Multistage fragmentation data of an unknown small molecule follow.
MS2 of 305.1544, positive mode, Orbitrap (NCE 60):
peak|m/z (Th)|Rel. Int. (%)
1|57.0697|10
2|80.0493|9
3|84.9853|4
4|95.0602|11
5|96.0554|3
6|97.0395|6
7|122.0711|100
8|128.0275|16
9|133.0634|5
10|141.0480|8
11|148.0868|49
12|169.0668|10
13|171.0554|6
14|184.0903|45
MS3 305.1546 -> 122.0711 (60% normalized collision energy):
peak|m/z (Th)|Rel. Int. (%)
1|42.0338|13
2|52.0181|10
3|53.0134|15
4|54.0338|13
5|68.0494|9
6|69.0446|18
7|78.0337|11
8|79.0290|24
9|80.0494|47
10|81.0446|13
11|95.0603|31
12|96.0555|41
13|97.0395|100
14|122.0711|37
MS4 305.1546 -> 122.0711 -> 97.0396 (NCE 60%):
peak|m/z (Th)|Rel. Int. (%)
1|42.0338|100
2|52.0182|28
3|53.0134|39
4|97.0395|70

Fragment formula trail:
C14H21N6S+ -(C8H13N3S)-> C6H8N3+
1. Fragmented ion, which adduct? [M+H]+
2. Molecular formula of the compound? C14H20N6S
3. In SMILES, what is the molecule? N1(c2ncccn2)CCN(c2nnc(C(C)(C)C)s2)CC1
